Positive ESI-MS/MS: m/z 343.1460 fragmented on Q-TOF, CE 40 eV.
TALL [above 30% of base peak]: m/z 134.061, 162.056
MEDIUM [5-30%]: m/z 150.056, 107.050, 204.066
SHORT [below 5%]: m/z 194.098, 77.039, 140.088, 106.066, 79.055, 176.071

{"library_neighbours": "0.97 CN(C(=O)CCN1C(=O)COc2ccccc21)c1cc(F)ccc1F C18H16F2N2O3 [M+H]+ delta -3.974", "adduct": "[M+H]+", "neutral_mass": "342.1380", "formula": "C19H19FN2O3", "rdbe": "11", "smiles": "CCN(C(=O)CCN1C(=O)COc2ccccc21)c1cccc(F)c1"}
